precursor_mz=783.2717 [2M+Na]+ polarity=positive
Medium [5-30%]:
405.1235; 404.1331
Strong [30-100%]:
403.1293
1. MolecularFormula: C18H24N2O5S
2. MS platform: Bruker timsTOF Pro 2
3. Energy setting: stepped 20/40/60 eV
4. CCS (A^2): 267.4
